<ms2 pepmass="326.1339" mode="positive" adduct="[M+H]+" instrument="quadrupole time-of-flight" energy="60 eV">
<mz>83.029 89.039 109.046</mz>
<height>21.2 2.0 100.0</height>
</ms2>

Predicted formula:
C15H20FN3O2S
SMILES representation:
CCN(C)S(=O)(=O)c1c(C)nn(Cc2ccc(F)cc2)c1C
